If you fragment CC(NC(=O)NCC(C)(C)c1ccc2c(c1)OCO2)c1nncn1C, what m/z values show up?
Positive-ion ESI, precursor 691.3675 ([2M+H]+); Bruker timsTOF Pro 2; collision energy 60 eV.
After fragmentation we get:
84.0558 84 C3H6N3+
110.0715 12 C5H8N3+
127.0985 97 C5H11N4+
153.0777 100 C6H9N4O+
177.0905 24 C11H13O2+
CCS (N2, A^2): 248.8
